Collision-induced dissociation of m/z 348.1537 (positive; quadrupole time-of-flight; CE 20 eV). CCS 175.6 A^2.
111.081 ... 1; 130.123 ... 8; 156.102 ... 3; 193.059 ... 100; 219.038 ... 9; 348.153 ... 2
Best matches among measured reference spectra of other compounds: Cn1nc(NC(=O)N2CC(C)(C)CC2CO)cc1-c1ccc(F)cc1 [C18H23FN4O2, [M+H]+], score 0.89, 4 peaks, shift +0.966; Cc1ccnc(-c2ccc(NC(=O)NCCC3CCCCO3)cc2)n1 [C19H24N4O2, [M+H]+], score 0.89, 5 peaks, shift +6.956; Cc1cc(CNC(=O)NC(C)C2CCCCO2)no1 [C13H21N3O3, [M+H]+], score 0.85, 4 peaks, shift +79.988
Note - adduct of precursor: [M+H]+
What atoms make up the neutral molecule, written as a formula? C15H20F3N3O3
Give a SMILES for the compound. O=C(NCCC1CCCCO1)Nc1cccn(CC(F)(F)F)c1=O
